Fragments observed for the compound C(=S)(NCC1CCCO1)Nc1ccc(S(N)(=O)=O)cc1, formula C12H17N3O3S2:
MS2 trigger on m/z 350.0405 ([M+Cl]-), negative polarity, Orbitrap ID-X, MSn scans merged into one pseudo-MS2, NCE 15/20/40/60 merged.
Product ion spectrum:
strong (>30%): 280.076 131.049 314.063 [C12H16N3O3S2-] 171.023 [C6H7N2O2S-]
medium (5-30%): 78.973 [HNO2S-] 77.965 [NO2S-] 195.011
weak (<5%): 92.051 [C6H6N-]
